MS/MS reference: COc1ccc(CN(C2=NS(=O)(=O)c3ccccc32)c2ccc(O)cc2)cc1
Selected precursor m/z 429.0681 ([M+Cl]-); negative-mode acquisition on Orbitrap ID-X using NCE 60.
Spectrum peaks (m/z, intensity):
102.034 ... 13
118.029 ... 2
165.996 ... 15
272.025 ... 100
